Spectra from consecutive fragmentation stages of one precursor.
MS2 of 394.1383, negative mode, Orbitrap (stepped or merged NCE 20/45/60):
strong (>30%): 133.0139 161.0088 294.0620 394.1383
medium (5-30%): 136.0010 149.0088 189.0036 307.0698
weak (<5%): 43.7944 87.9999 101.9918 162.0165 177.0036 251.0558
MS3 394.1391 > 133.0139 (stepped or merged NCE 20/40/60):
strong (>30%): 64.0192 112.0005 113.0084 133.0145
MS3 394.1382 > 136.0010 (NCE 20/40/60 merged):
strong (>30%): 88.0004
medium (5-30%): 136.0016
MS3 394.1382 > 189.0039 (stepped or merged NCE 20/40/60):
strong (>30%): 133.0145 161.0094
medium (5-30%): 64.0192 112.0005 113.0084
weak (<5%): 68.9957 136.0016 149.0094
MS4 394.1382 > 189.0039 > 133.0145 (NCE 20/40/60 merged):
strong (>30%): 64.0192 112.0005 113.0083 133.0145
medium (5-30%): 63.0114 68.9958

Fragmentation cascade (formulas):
C19H19F3N3O3- -(C14H17N2O3)-> C5H2F3N-
C19H19F3N3O3- -(C12H17N2O)-> C7H2F3NO2- -(C2O2)-> C5H2F3N-
ADDUCT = [M-H]-
FORMULA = C19H20F3N3O3
SMILES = O=C(NC(CN1CCOCC1)c1ccccc1)c1cc(C(F)(F)F)c[nH]c1=O
